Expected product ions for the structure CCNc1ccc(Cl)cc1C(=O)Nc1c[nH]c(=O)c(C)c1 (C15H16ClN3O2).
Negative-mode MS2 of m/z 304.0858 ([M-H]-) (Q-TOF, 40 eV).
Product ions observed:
# s, >30%
149.0357
# m, 5-30%
126.0111, 121.0397
# w, <5%
304.0859, 239.0705, 154.0439, 152.0276
CCS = 183.3
